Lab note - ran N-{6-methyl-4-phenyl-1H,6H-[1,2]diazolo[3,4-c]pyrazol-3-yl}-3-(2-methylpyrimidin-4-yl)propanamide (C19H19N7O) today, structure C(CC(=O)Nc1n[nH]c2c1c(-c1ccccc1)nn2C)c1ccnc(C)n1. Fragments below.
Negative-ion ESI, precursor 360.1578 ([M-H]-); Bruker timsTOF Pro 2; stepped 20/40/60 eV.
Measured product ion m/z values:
strong (>30%): 360.1587 197.0831 182.0603
medium (5-30%): 212.0941
weak (<5%): 168.0562
